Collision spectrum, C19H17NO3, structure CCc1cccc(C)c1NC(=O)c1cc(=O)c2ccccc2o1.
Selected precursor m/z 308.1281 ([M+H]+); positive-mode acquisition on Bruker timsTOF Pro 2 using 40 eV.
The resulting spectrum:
dominant, 30-100%: 121.0291 147.0448 163.0399 290.1189
intermediate, 5-30%: 77.0392 91.0546 131.0735 144.0814 158.0969 170.0972 274.0871 275.0949
minor, 0-5%: 93.0339 119.0497 134.0968 155.0730 162.0917 172.0760 186.0926 280.1335
Ion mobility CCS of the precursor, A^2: 176.8
